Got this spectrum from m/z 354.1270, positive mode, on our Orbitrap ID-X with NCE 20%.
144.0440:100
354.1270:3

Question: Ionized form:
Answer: [M+H]+
Question: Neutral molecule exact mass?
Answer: 353.1198
Question: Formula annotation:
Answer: C19H19N3O2S
Question: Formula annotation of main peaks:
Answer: 144.0440 C9H6NO+
Question: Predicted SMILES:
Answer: O=C(Cc1ccsc1)NC1CCN(C(=O)c2ccc3cc[nH]c3c2)C1
